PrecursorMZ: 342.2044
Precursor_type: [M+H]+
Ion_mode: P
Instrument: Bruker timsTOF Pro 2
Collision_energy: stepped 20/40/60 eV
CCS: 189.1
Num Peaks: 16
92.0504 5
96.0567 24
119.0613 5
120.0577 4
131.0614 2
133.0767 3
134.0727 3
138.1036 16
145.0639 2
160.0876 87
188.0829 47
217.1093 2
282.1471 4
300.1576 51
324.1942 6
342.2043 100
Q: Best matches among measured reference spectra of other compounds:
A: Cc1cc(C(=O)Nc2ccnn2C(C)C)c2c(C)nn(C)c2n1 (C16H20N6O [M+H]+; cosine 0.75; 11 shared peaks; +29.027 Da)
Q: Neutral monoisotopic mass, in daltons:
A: 341.1964
Q: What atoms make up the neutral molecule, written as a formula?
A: C17H23N7O
Q: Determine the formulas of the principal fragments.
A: 300.1576 C14H18N7O+, 188.0829 C10H10N3O+, 160.0876 C9H10N3+, 138.1036 C7H12N3+, 96.0567 C4H6N3+
Q: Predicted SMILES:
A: Cc1cc(C(=O)NCCc2nncn2C(C)C)c2c(C)nn(C)c2n1
Q: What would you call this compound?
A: 1,3,6-trimethyl-N-{2-[4-(propan-2-yl)-4H-1,2,4-triazol-3-yl]ethyl}-1H-pyrazolo[3,4-b]pyridine-4-carboxamide
